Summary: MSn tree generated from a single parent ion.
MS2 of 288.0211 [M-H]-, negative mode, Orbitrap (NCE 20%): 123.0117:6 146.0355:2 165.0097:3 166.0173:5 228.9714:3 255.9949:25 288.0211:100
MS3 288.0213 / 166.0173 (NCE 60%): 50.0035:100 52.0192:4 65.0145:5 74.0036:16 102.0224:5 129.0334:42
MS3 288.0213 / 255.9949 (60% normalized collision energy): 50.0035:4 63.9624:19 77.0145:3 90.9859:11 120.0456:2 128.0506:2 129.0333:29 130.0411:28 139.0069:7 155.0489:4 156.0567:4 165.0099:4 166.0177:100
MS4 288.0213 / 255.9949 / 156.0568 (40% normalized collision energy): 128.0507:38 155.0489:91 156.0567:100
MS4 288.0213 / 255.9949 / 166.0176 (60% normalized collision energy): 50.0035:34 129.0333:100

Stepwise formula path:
C10H11ClN3O3S-, minus C3H6O3S gives C7H5ClN3-
C10H11ClN3O3S-, minus CH4O gives C9H7ClN3O2S-, minus C2H2O2S gives C7H5ClN3-
Formula: C10H12ClN3O3S
Name: N-(4-chloro-1H-indazol-5-yl)-2-methoxyethane-1-sulfonamide
Smiles: COCCS(=O)(=O)Nc1ccc2[nH]ncc2c1Cl
